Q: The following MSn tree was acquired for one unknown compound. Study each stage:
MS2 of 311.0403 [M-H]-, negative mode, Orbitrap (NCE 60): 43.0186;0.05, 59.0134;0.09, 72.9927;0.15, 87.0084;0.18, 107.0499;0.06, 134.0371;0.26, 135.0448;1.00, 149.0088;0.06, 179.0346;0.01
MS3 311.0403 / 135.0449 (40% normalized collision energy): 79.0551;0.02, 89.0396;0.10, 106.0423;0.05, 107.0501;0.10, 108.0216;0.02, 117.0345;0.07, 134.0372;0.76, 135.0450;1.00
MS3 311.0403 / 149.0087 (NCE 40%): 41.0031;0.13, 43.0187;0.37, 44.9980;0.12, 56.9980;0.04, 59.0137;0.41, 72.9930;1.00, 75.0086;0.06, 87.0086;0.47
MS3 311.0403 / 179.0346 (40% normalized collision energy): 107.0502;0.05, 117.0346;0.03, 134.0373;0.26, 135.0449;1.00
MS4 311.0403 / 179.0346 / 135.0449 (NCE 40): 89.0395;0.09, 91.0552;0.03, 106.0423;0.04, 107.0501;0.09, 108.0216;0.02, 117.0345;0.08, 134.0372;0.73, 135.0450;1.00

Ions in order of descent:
C13H11O9-, minus C5H4O7 gives C8H7O2-
C13H11O9-, minus C9H6O3 gives C4H5O6-
C13H11O9-, minus C4H4O5 gives C9H7O4-, minus CO2 gives C8H7O2-
formula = C13H12O9
class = Phenylpropanoids and polyketides > Cinnamic acids and derivatives > Hydroxycinnamic acids and derivatives
np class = Shikimates and Phenylpropanoids > Phenylpropanoids (C6-C3) > Cinnamic acids and derivatives
smiles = O=C(C=Cc1ccc(O)c(O)c1)OC(C(=O)O)C(O)C(=O)O
name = caftaric acid
